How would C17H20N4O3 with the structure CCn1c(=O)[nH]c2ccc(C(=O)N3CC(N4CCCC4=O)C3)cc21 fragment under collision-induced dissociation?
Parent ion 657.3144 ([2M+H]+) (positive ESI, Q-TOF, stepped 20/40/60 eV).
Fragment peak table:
peak_mz	abundance
112.078	2
124.075	4
142.079	6
142.087	37
143.085	3
161.070	4
189.067	34
329.161	100
Collision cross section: 250.1
